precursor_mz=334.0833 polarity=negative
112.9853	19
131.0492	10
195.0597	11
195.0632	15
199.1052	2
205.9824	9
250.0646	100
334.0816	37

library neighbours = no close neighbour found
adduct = [M-H]-
formula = C15H17ClF3NO2
smiles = O=C(CC(F)(F)F)NCC1(c2ccccc2Cl)CCOCC1
instrument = Bruker timsTOF Pro 2
collision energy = 20 eV
ccs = 170.0
